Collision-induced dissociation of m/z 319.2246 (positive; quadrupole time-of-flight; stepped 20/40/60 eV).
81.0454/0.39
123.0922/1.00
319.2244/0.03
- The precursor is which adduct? [M+H]+
- Formula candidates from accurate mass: C16H26N6O (+1.6 ppm), C16H34N2S2 (+3.1 ppm), C13H30N6OS (-9.0 ppm); 13 CHNOPSFCl formulas within 10 ppm
- Which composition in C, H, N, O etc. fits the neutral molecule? C16H26N6O
- Groups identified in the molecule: tertiary amine; piperidine; pyrazole
- 2D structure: CCCn1cc(CN2CCC(c3nc(N(C)C)no3)CC2)cn1
- Give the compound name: N,N-dimethyl-5-{1-[(1-propyl-1H-pyrazol-4-yl)methyl]piperidin-4-yl}-1,2,4-oxadiazol-3-amine
